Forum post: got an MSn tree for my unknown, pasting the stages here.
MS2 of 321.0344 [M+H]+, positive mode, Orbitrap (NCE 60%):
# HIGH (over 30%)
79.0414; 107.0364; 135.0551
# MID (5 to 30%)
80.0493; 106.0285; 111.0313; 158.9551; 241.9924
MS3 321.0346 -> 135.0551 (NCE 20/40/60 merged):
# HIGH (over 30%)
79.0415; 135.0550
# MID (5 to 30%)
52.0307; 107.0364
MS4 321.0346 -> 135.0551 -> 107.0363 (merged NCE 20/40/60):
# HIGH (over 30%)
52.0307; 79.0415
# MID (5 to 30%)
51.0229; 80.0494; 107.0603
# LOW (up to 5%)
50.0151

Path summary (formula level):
C13H14BrN4O+ -(C6H7BrN2)-> C7H7N2O+ -(CH2N)-> C6H5NO+
Q: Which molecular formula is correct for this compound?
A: C13H13BrN4O
Q: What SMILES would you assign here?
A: O=C(c1ccncc1)N1CC(Cn2cc(Br)cn2)C1
